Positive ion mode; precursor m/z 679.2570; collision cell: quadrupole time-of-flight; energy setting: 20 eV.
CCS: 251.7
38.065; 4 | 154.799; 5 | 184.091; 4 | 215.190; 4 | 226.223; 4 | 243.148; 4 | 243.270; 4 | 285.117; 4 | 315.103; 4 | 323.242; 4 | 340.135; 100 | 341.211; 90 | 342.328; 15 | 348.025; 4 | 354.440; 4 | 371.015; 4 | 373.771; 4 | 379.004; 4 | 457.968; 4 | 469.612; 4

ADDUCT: [2M+H]+
NEUTRAL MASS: 339.1253
FORMULA: C15H21N3O4S
SMILES: o1c(NS(=O)(=O)c2cc(C)c(OC)c(C)c2)nnc1C(C)(C)C
